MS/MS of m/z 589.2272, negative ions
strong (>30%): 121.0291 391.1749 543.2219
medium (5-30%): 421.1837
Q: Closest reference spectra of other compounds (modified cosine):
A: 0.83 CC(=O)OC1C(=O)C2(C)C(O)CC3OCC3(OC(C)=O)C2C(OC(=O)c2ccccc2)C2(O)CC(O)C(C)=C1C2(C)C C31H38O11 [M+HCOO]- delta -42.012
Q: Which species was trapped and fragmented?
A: [M+HCOO]-
Q: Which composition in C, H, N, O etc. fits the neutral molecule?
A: C29H36O10
Q: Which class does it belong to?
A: Diterpenoids
Q: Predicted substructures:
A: ester, ketone, alcohol, benzene ring
Q: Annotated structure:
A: CC(=O)OC12COC1CC(O)C1(C)C(=O)C(O)C3=C(C)C(O)CC(O)(C(OC(=O)c4ccccc4)C21)C3(C)C
Q: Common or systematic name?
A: 10-Deacetylbaccatin III
Q: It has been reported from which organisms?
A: Taxus baccata, Taxus wallichiana and 5 more
Q: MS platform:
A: Orbitrap ID-X
Q: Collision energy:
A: NCE 15
